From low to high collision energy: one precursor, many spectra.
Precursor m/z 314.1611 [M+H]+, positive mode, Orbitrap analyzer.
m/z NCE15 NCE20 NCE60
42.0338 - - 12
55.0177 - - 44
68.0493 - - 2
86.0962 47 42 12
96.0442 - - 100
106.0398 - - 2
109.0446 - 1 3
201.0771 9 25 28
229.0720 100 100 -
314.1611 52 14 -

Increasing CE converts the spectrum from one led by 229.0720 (C11H9N4O2+) to one led by 96.0442 (C5H6NO+).
FRAGMENTS: 229.0720 C11H9N4O2+; 201.0771 C10H9N4O+; 96.0442 C5H6NO+; 86.0962 C5H12N+; 55.0177 C3H3O+; 42.0338 C2H4N+
FORMULA: C16H19N5O2
SMILES: Cc1nc(-c2ncccn2)[nH]c(=O)c1CC(=O)N1CCC(C)C1
